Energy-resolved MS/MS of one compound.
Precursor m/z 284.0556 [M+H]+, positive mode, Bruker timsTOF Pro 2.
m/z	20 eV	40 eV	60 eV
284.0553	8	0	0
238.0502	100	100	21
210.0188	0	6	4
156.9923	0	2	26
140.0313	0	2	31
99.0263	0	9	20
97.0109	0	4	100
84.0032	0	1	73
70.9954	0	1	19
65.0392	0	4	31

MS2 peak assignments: 238.0502 C12H10F2NS+. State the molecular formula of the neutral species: C13H11F2NO2S. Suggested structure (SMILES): c1cc(F)cc(-c2nc(C(C)(C)C(=O)O)cs2)c1F. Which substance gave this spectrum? 2-[2-(2,5-difluorophenyl)-1,3-thiazol-4-yl]-2-methylpropanoic acid.
